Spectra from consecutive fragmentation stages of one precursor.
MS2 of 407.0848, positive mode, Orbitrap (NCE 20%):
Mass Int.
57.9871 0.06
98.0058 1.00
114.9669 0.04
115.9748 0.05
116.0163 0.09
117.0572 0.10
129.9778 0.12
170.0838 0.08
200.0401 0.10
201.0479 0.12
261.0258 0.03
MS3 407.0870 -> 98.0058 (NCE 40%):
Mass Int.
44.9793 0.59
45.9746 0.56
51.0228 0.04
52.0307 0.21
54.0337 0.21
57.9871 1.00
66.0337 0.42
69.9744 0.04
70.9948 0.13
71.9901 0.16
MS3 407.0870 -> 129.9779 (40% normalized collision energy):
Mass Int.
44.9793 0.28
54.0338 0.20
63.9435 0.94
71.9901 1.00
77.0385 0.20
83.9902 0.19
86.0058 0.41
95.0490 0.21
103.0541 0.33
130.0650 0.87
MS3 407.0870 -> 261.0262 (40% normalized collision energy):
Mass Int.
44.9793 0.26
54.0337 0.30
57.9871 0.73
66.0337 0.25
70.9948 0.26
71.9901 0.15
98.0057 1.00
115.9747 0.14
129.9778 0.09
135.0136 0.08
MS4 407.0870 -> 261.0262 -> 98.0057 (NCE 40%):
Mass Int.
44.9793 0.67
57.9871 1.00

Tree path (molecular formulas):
C18H15N8S2+ -(C7H6N4)-> C11H9N4S2+
Ionized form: [M+H]+
Proposed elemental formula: C18H14N8S2
What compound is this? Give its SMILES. C(#CCSc1nnn(-c2ccccc2)n1)CSc1nnn(-c2ccccc2)n1
